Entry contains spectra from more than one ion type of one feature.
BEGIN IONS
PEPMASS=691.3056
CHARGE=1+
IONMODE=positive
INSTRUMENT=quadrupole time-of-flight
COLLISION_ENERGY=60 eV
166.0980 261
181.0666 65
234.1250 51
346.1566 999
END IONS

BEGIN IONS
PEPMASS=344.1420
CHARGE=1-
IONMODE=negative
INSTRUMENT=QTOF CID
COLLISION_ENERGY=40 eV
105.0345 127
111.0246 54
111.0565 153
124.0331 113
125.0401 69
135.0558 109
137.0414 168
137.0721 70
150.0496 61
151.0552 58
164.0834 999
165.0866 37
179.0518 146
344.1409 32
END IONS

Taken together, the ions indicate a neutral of 345.1492 from 691.3056 as [2M+H]+, 345.1493 from 344.1420 as [M-H]-.
1. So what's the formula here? C18H20FN3O3
2. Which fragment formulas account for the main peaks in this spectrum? from the [2M+H]+ precursor, 346.1566 C18H21FN3O3+; 166.0980 C8H12N3O+
3. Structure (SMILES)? Oc1ccc(CCCC(=O)N2CCc3nn(C)c(=O)cc3C2)cc1F
